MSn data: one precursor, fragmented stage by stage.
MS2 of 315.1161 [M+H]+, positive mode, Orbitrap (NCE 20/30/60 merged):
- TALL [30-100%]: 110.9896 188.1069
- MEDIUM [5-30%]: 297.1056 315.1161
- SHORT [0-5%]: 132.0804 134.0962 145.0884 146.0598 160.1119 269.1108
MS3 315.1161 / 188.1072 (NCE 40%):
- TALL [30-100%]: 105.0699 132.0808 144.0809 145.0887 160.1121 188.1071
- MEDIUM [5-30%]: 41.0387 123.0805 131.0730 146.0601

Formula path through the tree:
C17H19N2O2S+, minus C5H5NOS gives C12H14NO+
From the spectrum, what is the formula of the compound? C17H18N2O2S
Which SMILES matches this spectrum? Cc1cc(C)cc(N2CCC(NC(=O)c3cccs3)C2=O)c1
Substance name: N-[1-(3,5-dimethylphenyl)-2-oxopyrrolidin-3-yl]thiophene-2-carboxamide
